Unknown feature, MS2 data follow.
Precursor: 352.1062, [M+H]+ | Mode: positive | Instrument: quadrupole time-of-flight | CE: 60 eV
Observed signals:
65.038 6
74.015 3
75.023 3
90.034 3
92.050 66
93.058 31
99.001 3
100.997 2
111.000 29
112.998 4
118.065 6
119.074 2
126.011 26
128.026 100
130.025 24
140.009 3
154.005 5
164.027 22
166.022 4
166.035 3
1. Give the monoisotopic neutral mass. 351.0986
2. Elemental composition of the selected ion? C16H19ClN3O4+
3. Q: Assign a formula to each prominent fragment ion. 164.027 C9H7ClN+; 154.005 C7H5ClNO+; 128.026 C6H7ClN+; 126.011 C6H5ClN+; 118.065 C8H8N+; 111.000 C6H4Cl+; 93.058 C6H7N+; 92.050 C6H6N+
4. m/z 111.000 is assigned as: C6H4Cl+
5. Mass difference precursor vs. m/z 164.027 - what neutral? C7H12N2O4
6. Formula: C16H18ClN3O4
7. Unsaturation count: 9
8. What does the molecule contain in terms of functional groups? amide; imide; urea; benzene ring; aryl chloride
9. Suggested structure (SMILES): CCCCN1C(=O)C(=O)N(CCC(=O)Nc2ccccc2Cl)C1=O
